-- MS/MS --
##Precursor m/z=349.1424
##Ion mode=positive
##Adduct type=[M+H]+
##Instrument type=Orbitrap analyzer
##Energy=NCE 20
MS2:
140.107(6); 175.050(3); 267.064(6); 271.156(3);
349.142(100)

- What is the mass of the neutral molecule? 348.1353
- Formula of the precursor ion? C17H22ClN4O2+
- What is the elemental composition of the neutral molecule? C17H21ClN4O2
- Which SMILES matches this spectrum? COc1cc(-c2cn(CC(=O)NC3CCCCC3)nn2)ccc1Cl
